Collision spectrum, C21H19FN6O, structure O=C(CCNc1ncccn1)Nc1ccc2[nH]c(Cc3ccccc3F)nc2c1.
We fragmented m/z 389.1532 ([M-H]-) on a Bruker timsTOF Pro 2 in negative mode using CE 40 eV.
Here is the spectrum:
mz_array <- c(94.0407, 219.0810, 220.0877, 240.0935, 246.0656, 274.0995, 369.1468)
intensity_array <- c(4, 10, 100, 15, 2, 8, 16)
